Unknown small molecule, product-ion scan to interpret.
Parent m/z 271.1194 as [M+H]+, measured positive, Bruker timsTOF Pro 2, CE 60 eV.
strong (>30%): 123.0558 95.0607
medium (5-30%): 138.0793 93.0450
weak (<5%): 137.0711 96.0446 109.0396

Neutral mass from [M+H]+: 271.1194 - 1.0073 = 270.1121 Da.
Elemental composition C14H14N4O2 (+1.7 ppm, RDBE 10), picked from 22 formulas within 10 ppm.
Assign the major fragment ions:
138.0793 C7H10N2O+, loss of C7H5N2O
137.0711 C7H9N2O+, loss of C7H6N2O
123.0558 C6H7N2O+, loss of C8H8N2O
95.0607 C5H7N2+, loss of C9H8N2O2
93.0450 C5H5N2+, loss of C9H10N2O2
Matched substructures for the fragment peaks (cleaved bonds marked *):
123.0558 *N(*)c1ccc(OC)nc1
93.0450 *c1cc(C#N)c[nH]1
The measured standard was 4-cyano-N-ethyl-N-(6-methoxypyridin-3-yl)-1H-pyrrole-2-carboxamide (C14H14N4O2), SMILES CCN(C(=O)c1cc(C#N)c[nH]1)c1ccc(OC)nc1.
